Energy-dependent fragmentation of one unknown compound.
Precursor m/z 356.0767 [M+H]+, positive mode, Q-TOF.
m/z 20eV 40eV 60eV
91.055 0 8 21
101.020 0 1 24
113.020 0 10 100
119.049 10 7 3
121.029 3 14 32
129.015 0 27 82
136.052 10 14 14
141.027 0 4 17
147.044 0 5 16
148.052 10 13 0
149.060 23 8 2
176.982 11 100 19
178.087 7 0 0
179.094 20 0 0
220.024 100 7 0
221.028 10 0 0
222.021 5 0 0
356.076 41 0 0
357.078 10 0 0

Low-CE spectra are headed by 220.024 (C8H8F2NO2S+); high-CE spectra are headed by 113.020 (C6H3F2+).
{"fragments": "220.024 C8H8F2NO2S+, 179.094 C10H13NO2+, 176.982 C6H3F2O2S+, 149.060 C9H9O2+, 148.052 C9H8O2+, 147.044 C9H7O2+, 121.029 C7H5O2+, 113.020 C6H3F2+", "formula": "C16H15F2NO4S", "smiles": "CN(CC1COc2ccccc2O1)S(=O)(=O)c1ccc(F)cc1F"}
